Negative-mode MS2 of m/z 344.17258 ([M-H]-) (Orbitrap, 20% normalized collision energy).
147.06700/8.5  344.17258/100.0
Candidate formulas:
C15H25F2N5S (0.0 ppm), C17H23N5O3 (-0.7 ppm), C9H25ClFN9O2 (-1.5 ppm); 18 CHNOPSFCl formulas within 5 ppm
Deduce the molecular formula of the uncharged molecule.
C17H23N5O3
Assign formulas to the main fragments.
147.06700 C7H7N4-
Note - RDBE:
9
Putative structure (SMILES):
N1(C(=O)Nc2ccnc3cc(C)nn23)CC(C)OC2(CCOCC2)C1
